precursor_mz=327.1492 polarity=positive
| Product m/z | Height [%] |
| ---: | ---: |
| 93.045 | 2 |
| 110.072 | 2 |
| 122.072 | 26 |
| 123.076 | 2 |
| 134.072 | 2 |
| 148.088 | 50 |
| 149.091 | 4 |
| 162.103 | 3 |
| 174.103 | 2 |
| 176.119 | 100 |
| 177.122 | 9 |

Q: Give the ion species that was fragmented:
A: [M+H]+
Q: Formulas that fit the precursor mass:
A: C14H22N4O3S (+2.0 ppm), C13H24ClFN2O4 (+3.3 ppm), C11H21ClF2N6O (-4.4 ppm), C14H19FN4O4 (+8.9 ppm), C11H24Cl2N6O (+9.4 ppm); 43 CHNOPSFCl formulas within 10 ppm
Q: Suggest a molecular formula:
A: C14H22N4O3S
Q: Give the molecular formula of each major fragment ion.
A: 176.119 C10H14N3+, 148.088 C8H10N3+, 122.072 C6H8N3+
Q: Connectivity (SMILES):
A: S(=O)(=O)(C1CCCN(c2nccc(C)n2)C1)N1CCOCC1
Q: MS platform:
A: Bruker timsTOF Pro 2
Q: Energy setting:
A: 40 eV
Q: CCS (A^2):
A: 169.9
